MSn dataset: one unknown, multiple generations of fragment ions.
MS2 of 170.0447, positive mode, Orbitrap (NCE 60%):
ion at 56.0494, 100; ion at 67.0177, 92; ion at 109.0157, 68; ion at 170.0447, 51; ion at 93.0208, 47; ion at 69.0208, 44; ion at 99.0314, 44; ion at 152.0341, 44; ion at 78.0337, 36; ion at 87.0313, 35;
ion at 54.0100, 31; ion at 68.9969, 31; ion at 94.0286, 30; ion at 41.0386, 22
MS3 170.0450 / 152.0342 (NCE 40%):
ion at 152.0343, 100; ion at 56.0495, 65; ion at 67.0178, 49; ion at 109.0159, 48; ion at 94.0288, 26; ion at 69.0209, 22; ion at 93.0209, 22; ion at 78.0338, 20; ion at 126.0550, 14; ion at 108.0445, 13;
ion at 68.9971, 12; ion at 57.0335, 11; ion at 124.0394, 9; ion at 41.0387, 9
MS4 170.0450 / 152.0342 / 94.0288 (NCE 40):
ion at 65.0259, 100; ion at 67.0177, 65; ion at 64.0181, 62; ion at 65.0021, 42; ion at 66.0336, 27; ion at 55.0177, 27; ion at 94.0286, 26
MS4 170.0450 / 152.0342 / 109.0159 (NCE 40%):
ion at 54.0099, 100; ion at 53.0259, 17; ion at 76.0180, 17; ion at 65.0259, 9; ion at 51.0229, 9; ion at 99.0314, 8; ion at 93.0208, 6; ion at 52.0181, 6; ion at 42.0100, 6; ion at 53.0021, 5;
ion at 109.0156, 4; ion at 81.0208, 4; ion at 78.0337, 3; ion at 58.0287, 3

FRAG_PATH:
C7H8NO4+, minus H2O gives C7H6NO3+, minus C2H2O2 gives C5H4NO+
C7H8NO4+, minus H2O gives C7H6NO3+, minus C2H3O gives C5H3NO2+
Q: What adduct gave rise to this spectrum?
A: [M+H]+
Q: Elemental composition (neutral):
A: C7H7NO4
Q: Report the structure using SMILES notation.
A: COc1cc[nH]c(=O)c1C(=O)O
